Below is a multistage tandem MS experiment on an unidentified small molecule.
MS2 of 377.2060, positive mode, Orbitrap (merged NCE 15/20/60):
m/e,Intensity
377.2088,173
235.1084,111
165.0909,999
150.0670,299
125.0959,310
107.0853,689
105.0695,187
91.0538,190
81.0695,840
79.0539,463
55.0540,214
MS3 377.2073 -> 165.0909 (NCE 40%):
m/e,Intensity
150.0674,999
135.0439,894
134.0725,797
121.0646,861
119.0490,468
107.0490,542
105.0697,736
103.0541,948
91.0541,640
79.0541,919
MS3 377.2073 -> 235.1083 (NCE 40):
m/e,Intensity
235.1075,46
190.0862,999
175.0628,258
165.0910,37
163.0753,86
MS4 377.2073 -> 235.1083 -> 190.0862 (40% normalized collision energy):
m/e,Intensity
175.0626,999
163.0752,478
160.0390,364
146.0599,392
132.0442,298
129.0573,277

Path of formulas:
C20H29N2O5+ -(C10H16N2O3)-> C10H13O2+
C20H29N2O5+ -(C8H14O2)-> C12H15N2O3+ -(CH3NO)-> C11H12NO2+
adduct: [M+H]+
formula: C20H28N2O5
smiles: C(CNC(=O)C(=O)NC1CC2(COC(C)C2)C1)c1ccc(OC)c(OC)c1
